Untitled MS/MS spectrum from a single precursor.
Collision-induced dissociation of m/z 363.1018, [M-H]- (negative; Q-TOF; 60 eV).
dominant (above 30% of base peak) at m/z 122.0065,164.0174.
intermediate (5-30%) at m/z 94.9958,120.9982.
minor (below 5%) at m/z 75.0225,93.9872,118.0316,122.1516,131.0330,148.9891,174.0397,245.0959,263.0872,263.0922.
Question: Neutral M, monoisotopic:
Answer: 364.1093
Question: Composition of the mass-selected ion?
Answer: C17H19N2O5S-
Question: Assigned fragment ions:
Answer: 164.0174 C8H6NOS-, 122.0065 C6H4NS-
Question: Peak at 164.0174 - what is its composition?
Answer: C8H6NOS-
Question: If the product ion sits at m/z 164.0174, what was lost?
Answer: C9H13NO4
Question: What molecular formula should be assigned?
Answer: C17H20N2O5S
Question: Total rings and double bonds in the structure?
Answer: 9
Question: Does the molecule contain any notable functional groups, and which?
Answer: carboxylic acid; amide; lactam; thioether; benzene ring
Question: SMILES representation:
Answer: O=C1CSc2ccc(C(=O)N(CCC(=O)O)C3CCOCC3)cc2N1
